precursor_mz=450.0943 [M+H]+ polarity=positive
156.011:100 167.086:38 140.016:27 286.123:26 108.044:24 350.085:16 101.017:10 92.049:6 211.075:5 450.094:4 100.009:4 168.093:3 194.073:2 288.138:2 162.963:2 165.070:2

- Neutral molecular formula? C23H19N3O3S2
- Which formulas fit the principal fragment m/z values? 167.086 C13H11+, 156.011 C6H6NO2S+, 140.016 C6H6NOS+
- Substructures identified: amide, sulfonamide, benzene ring, thiazole
- Elucidated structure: c1cc(NC(=O)C(c2ccccc2)c2ccccc2)ccc1S(=O)(=O)Nc1nccs1
- Instrument: Orbitrap ID-X
- Energy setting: NCE 30%
